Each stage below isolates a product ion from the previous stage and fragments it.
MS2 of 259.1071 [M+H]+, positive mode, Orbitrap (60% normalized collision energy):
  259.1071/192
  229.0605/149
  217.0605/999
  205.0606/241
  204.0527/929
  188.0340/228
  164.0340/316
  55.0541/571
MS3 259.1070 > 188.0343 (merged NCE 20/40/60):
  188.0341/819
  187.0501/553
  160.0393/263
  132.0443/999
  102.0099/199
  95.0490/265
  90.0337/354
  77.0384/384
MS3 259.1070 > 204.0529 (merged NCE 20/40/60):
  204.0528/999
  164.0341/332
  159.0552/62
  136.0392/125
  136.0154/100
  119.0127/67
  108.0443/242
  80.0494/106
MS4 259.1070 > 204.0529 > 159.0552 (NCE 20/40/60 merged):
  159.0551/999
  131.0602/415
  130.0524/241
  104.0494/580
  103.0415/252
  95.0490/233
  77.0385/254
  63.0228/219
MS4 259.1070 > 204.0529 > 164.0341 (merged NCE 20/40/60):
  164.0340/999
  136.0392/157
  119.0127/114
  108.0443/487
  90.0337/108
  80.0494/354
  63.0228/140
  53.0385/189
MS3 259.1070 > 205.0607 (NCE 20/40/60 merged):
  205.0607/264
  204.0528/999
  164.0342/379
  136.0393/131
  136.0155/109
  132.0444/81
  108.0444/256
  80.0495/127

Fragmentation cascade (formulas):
C14H15N2O3+ -(C4H9N)-> C10H6NO3+
C14H15N2O3+ -(C4H7)-> C10H8N2O3+ -(CHO2)-> C9H7N2O+
C14H15N2O3+ -(C4H7)-> C10H8N2O3+ -(C2H2N)-> C8H6NO3+
C14H15N2O3+ -(C4H6)-> C10H9N2O3+
Formula	C14H14N2O3
Smiles	O=C(O)c1ccc2c(=O)n3c(nc2c1)CCCCC3
